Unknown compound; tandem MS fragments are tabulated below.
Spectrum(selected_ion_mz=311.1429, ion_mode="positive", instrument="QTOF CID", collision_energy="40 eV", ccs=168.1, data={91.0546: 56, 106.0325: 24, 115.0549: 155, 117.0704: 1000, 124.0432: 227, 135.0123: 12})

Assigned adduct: [M+H]+. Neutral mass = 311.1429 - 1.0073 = 310.1356 Da.
Accurate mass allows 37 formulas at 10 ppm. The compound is C15H22N2O3S (+1.6 ppm, 6 rings plus double bonds).
Product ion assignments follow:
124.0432 C3H10NO2S+, loss of C12H13NO
117.0704 C9H9+, loss of C6H14N2O3S
115.0549 C9H7+, loss of C6H16N2O3S
91.0546 C7H7+, loss of C8H16N2O3S; benzyl/tropylium
Assign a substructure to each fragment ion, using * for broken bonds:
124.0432 *N(C)CCS(*)(=O)=O
117.0704 *C1CCc2ccccc21
115.0549 *C1CCc2ccccc21
91.0546 *Cc1ccccc1*
Structure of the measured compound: 3-{2-[(2,3-dihydro-1H-inden-1-yl)(methyl)amino]ethanesulfonyl}propanamide, C15H22N2O3S, CN(CCS(=O)(=O)CCC(N)=O)C1CCc2ccccc21.
